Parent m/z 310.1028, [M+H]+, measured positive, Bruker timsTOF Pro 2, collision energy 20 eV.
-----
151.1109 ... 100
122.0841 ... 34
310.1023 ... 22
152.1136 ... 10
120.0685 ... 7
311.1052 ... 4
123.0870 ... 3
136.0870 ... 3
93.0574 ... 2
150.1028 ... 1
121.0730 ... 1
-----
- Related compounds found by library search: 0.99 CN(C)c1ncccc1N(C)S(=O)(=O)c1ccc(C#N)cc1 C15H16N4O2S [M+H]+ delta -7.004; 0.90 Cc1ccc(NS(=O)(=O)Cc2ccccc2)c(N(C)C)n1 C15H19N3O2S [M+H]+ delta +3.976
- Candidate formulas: C14H16FN3O2S (+2.6 ppm), C9H17ClFN7S (+5.3 ppm), C8H19Cl2F2N5O (+6.6 ppm); 48 CHNOPSFCl formulas within 10 ppm
- Anyone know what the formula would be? C14H16FN3O2S
- Structural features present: sulfonamide, benzene ring, pyridine, aryl fluoride
- Deduced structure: CN(C)c1ncccc1N(C)S(=O)(=O)c1ccc(F)cc1
